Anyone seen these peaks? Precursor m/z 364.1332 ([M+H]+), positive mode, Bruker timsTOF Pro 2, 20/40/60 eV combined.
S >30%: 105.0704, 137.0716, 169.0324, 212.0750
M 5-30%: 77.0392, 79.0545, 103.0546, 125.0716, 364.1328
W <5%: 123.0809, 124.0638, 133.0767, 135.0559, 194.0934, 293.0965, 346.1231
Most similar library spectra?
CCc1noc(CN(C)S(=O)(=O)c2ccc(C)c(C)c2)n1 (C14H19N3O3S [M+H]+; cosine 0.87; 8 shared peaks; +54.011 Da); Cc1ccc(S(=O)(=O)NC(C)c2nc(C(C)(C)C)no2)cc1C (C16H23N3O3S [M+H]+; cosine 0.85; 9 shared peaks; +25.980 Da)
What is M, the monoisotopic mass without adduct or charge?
363.1253
Deduce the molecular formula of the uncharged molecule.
C17H21N3O4S
Annotated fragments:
212.0750 C10H14NO2S+, 169.0324 C8H9O2S+, 137.0716 C7H9N2O+, 105.0704 C8H9+, 103.0546 C8H7+
Signature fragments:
77.0392 = phenyl
What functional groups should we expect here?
amide, sulfonamide, benzene ring, pyridine
Write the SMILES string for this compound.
Cc1ccc(NC(=O)CN(C)S(=O)(=O)c2ccc(C)c(C)c2)c(O)n1
